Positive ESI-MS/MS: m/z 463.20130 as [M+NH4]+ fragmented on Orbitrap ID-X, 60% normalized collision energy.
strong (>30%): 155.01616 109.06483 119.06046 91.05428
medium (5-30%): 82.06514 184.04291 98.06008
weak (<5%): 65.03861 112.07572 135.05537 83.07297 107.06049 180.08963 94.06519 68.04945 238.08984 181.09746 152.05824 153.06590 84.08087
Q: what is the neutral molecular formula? C22H27N3O5S. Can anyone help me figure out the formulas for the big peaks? 155.01616 C7H7O2S+, 119.06046 C7H7N2+, 91.05428 C7H7+. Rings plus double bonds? 11. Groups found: amide; sulfonamide; carbamate; benzene ring; piperidine. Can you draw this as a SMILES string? C(=O)(Nc1ccc(NC(=O)C2CCN(S(=O)(=O)c3ccc(C)cc3)CC2)cc1)OCC.
